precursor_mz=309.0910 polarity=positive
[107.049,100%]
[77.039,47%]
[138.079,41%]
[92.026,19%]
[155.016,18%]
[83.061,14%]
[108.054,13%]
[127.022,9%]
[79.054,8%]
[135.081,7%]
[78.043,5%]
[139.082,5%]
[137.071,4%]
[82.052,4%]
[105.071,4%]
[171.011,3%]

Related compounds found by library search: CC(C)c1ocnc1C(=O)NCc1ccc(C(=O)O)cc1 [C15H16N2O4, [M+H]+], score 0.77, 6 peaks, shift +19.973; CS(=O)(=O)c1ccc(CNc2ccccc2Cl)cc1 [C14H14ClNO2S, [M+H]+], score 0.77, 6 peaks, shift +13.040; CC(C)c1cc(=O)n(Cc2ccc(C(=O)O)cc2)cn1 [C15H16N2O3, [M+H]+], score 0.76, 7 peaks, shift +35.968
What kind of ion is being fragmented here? [M+H]+
Neutral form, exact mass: 308.0831
Neutral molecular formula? C14H16N2O4S
Annotation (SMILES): COc1cccc(S(=O)(=O)C(C)c2nc(C3CC3)no2)c1
Instrument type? Bruker timsTOF Pro 2
Energy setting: 40 eV
CCS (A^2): 168.7
